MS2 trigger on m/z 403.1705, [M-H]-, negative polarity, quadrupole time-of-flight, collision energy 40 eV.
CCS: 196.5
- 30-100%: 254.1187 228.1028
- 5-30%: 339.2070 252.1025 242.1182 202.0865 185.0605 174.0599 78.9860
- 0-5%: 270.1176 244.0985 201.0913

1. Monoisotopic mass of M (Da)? 404.1770
2. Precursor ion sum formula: C21H27N2O4S-
3. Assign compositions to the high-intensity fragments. 254.1187 C16H16NO2-, 252.1025 C16H14NO2-, 242.1182 C15H16NO2-, 228.1028 C14H14NO2-, 202.0865 C12H12NO2-, 185.0605 C12H9O2-, 174.0599 C7H12NO2S-, 78.9860 CH3O2S-
4. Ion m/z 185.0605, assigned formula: C12H9O2-
5. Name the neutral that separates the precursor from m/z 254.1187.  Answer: C5H11NO2S
6. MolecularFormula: C21H28N2O4S
7. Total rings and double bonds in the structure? 9
8. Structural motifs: amide; tertiary amine; benzene ring; piperidine; furan
9. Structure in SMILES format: Cc1ccc2c(CC(=O)NC3CS(=O)(=O)CC3N3CCCCC3)coc2c1C
